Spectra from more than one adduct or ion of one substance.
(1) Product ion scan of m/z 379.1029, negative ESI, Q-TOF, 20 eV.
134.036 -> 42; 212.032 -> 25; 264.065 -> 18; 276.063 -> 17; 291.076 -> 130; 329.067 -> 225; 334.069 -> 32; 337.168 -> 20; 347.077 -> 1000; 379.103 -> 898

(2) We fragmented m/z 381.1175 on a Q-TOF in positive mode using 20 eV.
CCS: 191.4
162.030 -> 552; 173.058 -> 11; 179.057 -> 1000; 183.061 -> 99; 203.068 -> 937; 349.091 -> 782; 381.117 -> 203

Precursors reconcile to 380.1102 from 379.1029 as [M-H]-, 380.1102 from 381.1175 as [M+H]+.
- Elemental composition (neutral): C17H15F3N4O3
- Which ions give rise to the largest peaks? from the [M-H]- precursor, 347.077 C16H10F3N4O2-; 329.067 C16H8F3N4O-; 134.036 C6H4N3O-
- Inferred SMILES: COCC(NC(=O)c1ccc2n[nH]c(=O)n2c1)c1cccc(C(F)(F)F)c1
